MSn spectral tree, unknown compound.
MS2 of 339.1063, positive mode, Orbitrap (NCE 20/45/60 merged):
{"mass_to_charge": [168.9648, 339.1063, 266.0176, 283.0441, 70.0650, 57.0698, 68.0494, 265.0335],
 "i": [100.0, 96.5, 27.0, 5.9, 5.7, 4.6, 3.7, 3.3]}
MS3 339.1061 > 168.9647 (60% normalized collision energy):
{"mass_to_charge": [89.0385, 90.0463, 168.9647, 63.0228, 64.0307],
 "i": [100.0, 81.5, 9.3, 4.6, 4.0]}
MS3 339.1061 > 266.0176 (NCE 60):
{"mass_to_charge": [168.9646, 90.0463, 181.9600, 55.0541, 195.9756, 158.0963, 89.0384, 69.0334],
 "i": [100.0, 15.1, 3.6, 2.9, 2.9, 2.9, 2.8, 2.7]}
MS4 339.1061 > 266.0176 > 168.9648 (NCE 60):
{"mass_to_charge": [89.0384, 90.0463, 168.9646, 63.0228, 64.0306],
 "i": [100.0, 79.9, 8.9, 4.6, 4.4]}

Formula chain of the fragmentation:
C16H24BrN2O+ -(C9H18N2O)-> C7H6Br+
C16H24BrN2O+ -(C4H11N)-> C12H13BrNO+ -(C5H7NO)-> C7H6Br+
{"adduct": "[M+H]+", "formula": "C16H23BrN2O", "smiles": "CC(C)(C)NC(=O)C1CCN(Cc2ccccc2Br)C1"}
